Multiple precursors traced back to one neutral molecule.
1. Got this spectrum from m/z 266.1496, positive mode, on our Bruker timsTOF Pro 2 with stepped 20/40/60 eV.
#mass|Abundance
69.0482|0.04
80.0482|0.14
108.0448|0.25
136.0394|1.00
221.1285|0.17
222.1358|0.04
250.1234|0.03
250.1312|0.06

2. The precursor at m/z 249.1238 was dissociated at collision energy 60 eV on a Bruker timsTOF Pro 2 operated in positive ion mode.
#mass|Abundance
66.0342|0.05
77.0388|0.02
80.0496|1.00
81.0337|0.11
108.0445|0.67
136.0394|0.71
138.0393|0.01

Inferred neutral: 265.1423 from 266.1496 as [M+H]+; 265.1431 from 249.1238 as [M+H-NH3]+
{"formula": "C13H19N3O3", "fragments": "from the [M+H-NH3]+ precursor, 136.0394 C7H6NO2+, 108.0445 C6H6NO+, 81.0337 C5H5O+, 80.0496 C5H6N+, 66.0342 C4H4N+", "smiles": "CCCCN(CC(N)=O)C(=O)c1ccc(C)[nH]c1=O", "name": "2-[N-butyl-1-(6-methyl-2-oxo-1,2-dihydropyridin-3-yl)formamido]acetamide"}
